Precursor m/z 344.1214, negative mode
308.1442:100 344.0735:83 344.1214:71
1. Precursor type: [M+Cl]-
2. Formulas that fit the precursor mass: C23H19N (+0.8 ppm), C10H18F3N7O (-1.6 ppm), C15H23N3O2S (+2.9 ppm), C12H22ClF2N5 (-3.8 ppm); 14 CHNOPSFCl formulas within 5 ppm
3. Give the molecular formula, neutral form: C15H23N3O2S
4. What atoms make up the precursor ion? C15H23ClN3O2S-
5. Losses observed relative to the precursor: ClH (hydrogen chloride) to 308.1442
6. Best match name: (2R)-N-[1-(4-tert-butyl-1,3-thiazol-2-yl)ethyl]-6-oxopiperidine-2-carboxamide
7. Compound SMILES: C1(C(=O)NC(C)c2nc(C(C)(C)C)cs2)CCCC(=O)N1
8. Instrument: Orbitrap ID-X
9. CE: NCE 15%
